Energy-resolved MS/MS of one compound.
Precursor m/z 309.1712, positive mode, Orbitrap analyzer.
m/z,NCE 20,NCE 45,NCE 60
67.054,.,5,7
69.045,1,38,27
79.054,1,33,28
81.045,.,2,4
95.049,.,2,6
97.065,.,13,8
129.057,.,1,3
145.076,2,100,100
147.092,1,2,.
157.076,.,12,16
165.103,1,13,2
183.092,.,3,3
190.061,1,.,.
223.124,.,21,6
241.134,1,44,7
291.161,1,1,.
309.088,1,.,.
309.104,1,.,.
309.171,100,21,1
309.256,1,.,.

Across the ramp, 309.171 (C18H21N4O+) is the base peak at the low end and 145.076 (C9H9N2+) at the high end.
1. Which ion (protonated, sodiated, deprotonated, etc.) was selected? [M+H]+
2. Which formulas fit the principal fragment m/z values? 241.134 C15H17N2O+, 223.124 C15H15N2+, 165.103 C9H13N2O+, 157.076 C10H9N2+, 145.076 C9H9N2+, 97.065 C6H9O+, 79.054 C6H7+, 69.045 C3H5N2+
3. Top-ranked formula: C18H20N4O
4. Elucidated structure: OC1CC(Cn2cccn2)CC1Nc1ccnc2ccccc12
